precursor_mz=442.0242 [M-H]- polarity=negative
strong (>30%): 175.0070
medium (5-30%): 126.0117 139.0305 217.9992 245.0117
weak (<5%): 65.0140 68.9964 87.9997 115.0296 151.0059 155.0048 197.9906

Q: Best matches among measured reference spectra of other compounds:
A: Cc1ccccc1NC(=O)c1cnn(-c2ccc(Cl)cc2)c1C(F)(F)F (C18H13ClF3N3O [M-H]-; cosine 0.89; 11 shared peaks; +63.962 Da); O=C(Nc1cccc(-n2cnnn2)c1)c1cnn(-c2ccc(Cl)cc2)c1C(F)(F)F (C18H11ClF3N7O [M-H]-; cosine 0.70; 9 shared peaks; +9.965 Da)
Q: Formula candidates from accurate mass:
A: C16H16Cl2N5O4P (-0.5 ppm), C18H13ClF3N3O3S (-0.8 ppm), C16H15ClN3O8P (+6.7 ppm); 338 CHNOPSFCl formulas within 10 ppm
Q: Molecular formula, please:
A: C18H13ClF3N3O3S
Q: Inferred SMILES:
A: CS(=O)(=O)c1ccc(NC(=O)c2cnn(-c3ccc(Cl)cc3)c2C(F)(F)F)cc1
Q: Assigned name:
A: 1-(4-chlorophenyl)-N-(4-methanesulfonylphenyl)-5-(trifluoromethyl)-1H-pyrazole-4-carboxamide
Q: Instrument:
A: Bruker timsTOF Pro 2
Q: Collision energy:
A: 60 eV
Q: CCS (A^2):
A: 202.9
